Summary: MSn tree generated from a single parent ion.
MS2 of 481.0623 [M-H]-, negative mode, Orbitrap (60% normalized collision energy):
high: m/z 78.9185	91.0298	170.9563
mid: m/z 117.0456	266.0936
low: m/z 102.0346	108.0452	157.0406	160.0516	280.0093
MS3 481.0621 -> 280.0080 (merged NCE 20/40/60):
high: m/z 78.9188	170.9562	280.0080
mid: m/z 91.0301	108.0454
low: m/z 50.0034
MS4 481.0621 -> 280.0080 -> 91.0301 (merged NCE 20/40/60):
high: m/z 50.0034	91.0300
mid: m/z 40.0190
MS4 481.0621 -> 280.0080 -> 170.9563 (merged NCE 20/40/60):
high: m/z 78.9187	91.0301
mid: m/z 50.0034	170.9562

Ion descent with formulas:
C21H18BrN6O3- -(C10H7N3O2)-> C11H11BrN3O- -(C6H8BrNO)-> C5H3N2-
C21H18BrN6O3- -(C10H7N3O2)-> C11H11BrN3O- -(C6H7NO)-> C5H4BrN2-
Composition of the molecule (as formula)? C21H19BrN6O3
Structure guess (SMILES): NC(=O)c1nn(CC(=O)N2C(C(=O)Nc3cccc(Br)n3)CC3CC32)c2ccccc12
Exam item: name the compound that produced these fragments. Complement factor D-IN-1
